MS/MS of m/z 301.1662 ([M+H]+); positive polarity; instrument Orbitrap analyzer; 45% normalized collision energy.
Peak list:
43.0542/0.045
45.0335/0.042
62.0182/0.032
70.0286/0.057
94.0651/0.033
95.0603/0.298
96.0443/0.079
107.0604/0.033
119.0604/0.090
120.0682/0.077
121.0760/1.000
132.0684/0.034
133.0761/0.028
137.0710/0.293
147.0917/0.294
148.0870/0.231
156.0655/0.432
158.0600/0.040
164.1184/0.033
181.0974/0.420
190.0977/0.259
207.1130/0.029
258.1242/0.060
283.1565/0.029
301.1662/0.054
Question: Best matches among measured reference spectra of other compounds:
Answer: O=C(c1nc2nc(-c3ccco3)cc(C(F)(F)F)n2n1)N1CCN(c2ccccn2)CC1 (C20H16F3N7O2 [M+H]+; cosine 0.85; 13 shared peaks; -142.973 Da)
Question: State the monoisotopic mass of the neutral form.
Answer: 300.1586
Question: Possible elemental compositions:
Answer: C16H20N4O2 (+1.0 ppm), C11H23F3N4S (-2.1 ppm), C13H24ClF3N2 (+3.0 ppm), C14H25N2O3P (-4.5 ppm); 12 CHNOPSFCl formulas within 5 ppm
Question: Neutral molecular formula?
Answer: C16H20N4O2
Question: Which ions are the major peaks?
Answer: 190.0977 C10H12N3O+; 181.0974 C9H13N2O2+; 148.0870 C8H10N3+; 147.0917 C9H11N2+; 137.0710 C7H9N2O+; 121.0760 C7H9N2+; 119.0604 C7H7N2+; 95.0603 C5H7N2+
Question: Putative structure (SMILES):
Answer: CC(C)c1cc(C(=O)N2CCN(c3ccccn3)CC2)no1
